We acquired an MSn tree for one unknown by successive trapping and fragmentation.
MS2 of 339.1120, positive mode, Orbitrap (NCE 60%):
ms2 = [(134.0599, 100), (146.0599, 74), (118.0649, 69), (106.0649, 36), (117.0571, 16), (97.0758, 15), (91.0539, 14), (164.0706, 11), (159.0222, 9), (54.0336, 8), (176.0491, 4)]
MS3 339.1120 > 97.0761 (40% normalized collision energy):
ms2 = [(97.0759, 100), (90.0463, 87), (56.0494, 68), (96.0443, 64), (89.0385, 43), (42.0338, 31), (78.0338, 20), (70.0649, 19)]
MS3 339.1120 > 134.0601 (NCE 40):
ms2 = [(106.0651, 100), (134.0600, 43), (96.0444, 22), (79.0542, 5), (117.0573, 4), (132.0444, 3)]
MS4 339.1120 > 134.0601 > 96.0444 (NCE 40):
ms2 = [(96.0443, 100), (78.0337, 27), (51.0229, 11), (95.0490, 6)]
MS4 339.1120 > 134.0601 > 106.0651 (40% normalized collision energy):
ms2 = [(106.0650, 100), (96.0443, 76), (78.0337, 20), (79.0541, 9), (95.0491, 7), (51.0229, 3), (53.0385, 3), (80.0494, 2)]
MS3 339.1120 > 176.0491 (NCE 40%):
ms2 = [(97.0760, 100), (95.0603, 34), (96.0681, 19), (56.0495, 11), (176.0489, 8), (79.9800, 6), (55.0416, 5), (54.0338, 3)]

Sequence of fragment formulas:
C14H19N4O4S+ -(C9H10N2O4S)-> C5H9N2+
C14H19N4O4S+ -(C6H11N3O3S)-> C8H8NO+ -(C3H2)-> C5H6NO+
C14H19N4O4S+ -(C6H11N3O3S)-> C8H8NO+ -(CO)-> C7H8N+
C14H19N4O4S+ -(C9H9NO2)-> C5H10N3O2S+
ADDUCT: [M+H]+
FORMULA: C14H18N4O4S
SMILES: Cc1cnn(C)c1S(=O)(=O)NCC(Cc1ccccn1)C(=O)O
